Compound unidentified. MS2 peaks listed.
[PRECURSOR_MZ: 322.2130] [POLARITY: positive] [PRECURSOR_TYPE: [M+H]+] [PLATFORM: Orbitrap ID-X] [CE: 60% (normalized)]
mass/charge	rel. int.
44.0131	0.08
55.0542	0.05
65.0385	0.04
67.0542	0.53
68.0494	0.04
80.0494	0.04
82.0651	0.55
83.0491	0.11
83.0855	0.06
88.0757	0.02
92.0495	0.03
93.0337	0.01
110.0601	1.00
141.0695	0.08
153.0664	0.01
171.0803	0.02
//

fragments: 110.0601 C6H8NO+, 82.0651 C5H8N+, 67.0542 C5H7+
formula: C17H27N3O3
rdbe: 6
groups: tertiary amine, urea, morpholine, furan
smiles: O=C(NCC(c1ccco1)N1CCOCC1)NC1CCCCC1
